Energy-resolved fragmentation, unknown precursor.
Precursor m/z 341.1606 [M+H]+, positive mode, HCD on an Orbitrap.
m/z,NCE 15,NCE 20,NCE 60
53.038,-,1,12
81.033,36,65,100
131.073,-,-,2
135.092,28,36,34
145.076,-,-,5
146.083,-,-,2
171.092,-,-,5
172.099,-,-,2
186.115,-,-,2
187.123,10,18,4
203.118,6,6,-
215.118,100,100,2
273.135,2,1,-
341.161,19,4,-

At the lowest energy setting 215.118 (C13H15N2O+) is the base peak; at the highest, 81.033 (C5H5O+) is.
FRAGMENTS: 215.118 C13H15N2O+, 135.092 C8H11N2+, 81.033 C5H5O+, 53.038 C4H5+
FORMULA: C18H20N4O3
SMILES: Cc1cc(C(=O)N(Cc2cc(C3CC3)n(C)n2)Cc2ccco2)no1
